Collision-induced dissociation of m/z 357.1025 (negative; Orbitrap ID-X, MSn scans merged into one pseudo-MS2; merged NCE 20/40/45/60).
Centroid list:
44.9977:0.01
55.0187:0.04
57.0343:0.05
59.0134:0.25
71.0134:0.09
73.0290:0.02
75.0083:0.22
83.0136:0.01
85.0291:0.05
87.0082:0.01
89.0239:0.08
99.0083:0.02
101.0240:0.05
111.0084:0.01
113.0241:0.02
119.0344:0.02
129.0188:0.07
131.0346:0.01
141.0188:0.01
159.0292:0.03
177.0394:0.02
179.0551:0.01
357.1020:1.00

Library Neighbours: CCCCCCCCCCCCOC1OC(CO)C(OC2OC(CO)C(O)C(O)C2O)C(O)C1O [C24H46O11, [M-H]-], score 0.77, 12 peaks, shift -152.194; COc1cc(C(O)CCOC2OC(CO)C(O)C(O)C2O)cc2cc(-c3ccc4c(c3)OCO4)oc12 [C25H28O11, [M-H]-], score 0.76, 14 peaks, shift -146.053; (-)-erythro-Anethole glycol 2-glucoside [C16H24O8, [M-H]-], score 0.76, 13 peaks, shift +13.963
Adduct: [M-H]-
Formula: C12H22O12
Precursor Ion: C12H21O12-
Fragments: 129.0188 C5H5O4-, 101.0240 C4H5O3-, 89.0239 C3H5O3-, 85.0291 C4H5O2-, 75.0083 C2H3O3-, 71.0134 C3H3O2-, 59.0134 C2H3O2-, 57.0343 C3H5O-
Name: Lactobionic acid
Smiles: O=C(O)C(O)C(O)C(OC1OC(CO)C(O)C(O)C1O)C(O)CO
